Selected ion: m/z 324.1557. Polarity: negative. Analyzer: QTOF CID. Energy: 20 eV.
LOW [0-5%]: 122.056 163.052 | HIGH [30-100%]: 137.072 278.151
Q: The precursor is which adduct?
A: [M+HCOO]-
Q: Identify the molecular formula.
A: C14H21N3O3
Q: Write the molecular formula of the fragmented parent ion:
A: C15H22N3O5-
Q: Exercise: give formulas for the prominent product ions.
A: 278.151 C14H20N3O3-, 137.072 C7H9N2O-
Q: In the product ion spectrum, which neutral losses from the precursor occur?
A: CH2O2 (formic acid from the adduct) to 278.151
Q: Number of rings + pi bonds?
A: 6
Q: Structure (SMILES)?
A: Cc1cc(=O)n(C)cc1NC(=O)NC(C)C1CCCO1
